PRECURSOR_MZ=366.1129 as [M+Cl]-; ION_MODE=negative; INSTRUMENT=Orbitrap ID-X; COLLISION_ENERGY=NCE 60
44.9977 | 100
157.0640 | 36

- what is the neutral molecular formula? C19H17N5O
- Precursor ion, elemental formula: C19H17ClN5O-
- What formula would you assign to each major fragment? 157.0640 C9H7N3-
- The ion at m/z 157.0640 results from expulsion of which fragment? C10H10ClN2O
- Groups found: amide, nitrile, benzene ring
- Propose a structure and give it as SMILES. Cn1c(CCNC(=O)c2cccc(C#N)c2)nnc1-c1ccccc1
